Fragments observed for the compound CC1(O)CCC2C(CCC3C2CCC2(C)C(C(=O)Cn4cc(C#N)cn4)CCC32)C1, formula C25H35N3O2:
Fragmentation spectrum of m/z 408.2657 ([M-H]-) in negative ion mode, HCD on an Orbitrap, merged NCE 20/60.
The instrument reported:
Ion m/z	I (%)	Annotation
408.2640	100	C25H34N3O2-
106.0405	20	C5H4N3-
65.0140	8	C3HN2-
106.0167	4	C5H2N2O-
92.0249	3	C4H2N3-
